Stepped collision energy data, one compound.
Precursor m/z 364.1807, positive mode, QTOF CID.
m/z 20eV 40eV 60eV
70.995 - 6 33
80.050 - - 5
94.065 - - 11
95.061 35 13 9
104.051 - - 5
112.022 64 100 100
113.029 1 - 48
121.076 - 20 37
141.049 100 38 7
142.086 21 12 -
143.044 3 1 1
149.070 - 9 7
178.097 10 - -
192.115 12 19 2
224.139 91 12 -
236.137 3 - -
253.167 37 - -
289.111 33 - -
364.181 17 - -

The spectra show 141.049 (C6H9N2S+) as the strongest signal at low energy, with 112.022 (C5H6NS+) taking its place at high energy.
{"adduct": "[M+H]+", "fragments": "289.111 C14H17N4OS+, 253.167 C12H21N4O2+, 224.139 C11H18N3O2+, 192.115 C10H14N3O+, 142.086 C7H12NO2+, 141.049 C6H9N2S+, 121.076 C7H9N2+, 113.029 C5H7NS+", "formula": "C17H25N5O2S", "smiles": "c1(C2C(CNCc3cnc(C)s3)CC(=O)N2CCOC)cnn(C)c1"}
